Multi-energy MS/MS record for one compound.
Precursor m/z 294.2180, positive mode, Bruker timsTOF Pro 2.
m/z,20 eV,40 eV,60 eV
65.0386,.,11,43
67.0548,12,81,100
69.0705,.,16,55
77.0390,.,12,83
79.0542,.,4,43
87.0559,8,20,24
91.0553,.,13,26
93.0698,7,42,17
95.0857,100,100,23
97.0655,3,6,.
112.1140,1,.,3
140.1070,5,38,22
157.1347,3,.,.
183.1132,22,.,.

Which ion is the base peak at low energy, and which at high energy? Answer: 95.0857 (C7H11+) and 67.0548 (C5H7+), respectively.
Question: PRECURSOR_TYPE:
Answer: [M+H]+
Question: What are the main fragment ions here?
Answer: 183.1132 C9H15N2O2+, 140.1070 C8H14NO+, 95.0857 C7H11+, 93.0698 C7H9+, 91.0553 C7H7+, 87.0559 C3H7N2O+, 79.0542 C6H7+, 77.0390 C6H5+
Question: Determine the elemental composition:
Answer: C16H27N3O2
Question: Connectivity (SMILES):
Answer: O=C(NCCNC(=O)C1CCCC1)NC(C1CC1)C1CC1
